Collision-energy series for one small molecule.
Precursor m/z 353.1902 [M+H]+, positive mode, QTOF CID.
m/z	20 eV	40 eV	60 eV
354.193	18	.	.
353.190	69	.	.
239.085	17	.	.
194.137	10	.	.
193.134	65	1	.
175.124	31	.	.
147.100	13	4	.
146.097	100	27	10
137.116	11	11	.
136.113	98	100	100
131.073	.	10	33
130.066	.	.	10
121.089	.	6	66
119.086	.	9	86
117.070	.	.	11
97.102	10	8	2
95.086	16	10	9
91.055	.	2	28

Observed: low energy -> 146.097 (C10H12N+) base peak; high energy -> 136.113 (C9H14N+) base peak.
1. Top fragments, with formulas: 239.085 C11H15N2O2S+, 193.134 C11H17N2O+, 175.124 C11H15N2+, 146.097 C10H12N+, 136.113 C9H14N+, 131.073 C9H9N+, 130.066 C9H8N+, 121.089 C8H11N+
2. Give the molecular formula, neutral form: C18H28N2O3S
3. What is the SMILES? Cc1cc(C)c(NC(=O)CNS(=O)(=O)CC2CCCCC2)c(C)c1
